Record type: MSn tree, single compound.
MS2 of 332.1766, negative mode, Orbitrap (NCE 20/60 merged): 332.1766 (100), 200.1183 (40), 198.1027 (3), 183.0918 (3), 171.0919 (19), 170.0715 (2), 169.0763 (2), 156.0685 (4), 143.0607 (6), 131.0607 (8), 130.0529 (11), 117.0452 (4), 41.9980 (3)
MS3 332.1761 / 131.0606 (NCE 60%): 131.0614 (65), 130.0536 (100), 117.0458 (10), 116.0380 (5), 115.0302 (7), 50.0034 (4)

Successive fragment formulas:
C21H22N3O-, minus C13H15NO gives C8H7N2-
{"adduct": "[M-H]-", "formula": "C21H23N3O", "smiles": "Cc1ccc(C(=O)N2CCCC(c3nc4ccccc4[nH]3)C2)cc1C", "name": "2-[1-(3,4-dimethylbenzoyl)piperidin-3-yl]-1H-1,3-benzodiazole"}
